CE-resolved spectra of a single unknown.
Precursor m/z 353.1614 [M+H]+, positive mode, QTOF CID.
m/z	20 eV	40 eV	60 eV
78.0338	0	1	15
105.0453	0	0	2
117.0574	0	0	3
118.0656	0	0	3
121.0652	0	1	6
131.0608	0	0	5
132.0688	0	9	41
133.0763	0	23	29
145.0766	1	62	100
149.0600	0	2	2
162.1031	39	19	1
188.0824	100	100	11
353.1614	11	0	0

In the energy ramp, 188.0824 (C10H10N3O+) starts as the base peak and 145.0766 (C9H9N2+) ends as it.
- Top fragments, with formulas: 188.0824 C10H10N3O+; 162.1031 C9H12N3+; 145.0766 C9H9N2+; 133.0763 C8H9N2+; 132.0688 C8H8N2+
- Molecular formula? C19H20N4O3
- Structure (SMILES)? COC(=O)c1ccc(CNC(=O)NCCc2cn3ccccc3n2)cc1
